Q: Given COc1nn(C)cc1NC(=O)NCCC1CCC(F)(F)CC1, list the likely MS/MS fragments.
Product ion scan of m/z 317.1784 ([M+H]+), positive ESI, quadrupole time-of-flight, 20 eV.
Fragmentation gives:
abundant (over 30%): m/z 297.1729 317.1796
less abundant (5 to 30%): m/z 107.0866 128.0831 144.1191 154.0619 164.1254
low abundance (up to 5%): m/z 79.0554 124.1130 127.0926
CCS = 180.2
